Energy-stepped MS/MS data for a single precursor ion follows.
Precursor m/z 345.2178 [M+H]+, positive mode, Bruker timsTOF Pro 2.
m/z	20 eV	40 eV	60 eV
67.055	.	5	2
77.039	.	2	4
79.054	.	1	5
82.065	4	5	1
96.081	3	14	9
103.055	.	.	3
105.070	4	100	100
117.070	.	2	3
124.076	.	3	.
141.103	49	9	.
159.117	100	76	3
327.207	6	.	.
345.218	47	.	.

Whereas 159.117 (C12H15+) is the most intense fragment under gentle conditions, 105.070 (C8H9+) prevails under harsh ones.
Which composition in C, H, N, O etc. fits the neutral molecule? C20H28N2O3
Assigned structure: Cc1ccccc1C1(C(=O)N2CCCC(O)(CC(N)=O)C2)CCCC1
Identity: 2-{3-hydroxy-1-[1-(2-methylphenyl)cyclopentanecarbonyl]piperidin-3-yl}acetamide
